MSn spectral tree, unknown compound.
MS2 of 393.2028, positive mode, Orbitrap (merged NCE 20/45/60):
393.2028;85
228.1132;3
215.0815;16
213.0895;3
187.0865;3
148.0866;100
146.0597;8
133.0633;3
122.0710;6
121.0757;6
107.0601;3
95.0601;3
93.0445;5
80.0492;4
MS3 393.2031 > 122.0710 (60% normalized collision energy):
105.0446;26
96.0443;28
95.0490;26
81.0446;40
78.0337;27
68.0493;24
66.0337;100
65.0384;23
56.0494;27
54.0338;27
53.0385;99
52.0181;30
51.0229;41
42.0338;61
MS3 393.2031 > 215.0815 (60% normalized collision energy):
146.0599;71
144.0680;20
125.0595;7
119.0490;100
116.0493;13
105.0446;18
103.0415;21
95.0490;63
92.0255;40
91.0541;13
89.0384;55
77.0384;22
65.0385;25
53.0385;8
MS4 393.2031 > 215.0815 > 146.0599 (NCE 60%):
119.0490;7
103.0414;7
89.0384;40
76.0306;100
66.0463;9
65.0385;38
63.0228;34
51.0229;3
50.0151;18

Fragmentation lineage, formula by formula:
C21H25N6O2+ -(C15H17N3O2)-> C6H8N3+
C21H25N6O2+ -(C9H14N4)-> C12H11N2O2+
Question: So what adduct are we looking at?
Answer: [M+H]+
Question: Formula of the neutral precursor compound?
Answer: C21H24N6O2
Question: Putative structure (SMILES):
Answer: COc1cccc(-c2cc(C(=O)N(C)C3CN(c4ccc(C)nn4)C3)n(C)n2)c1
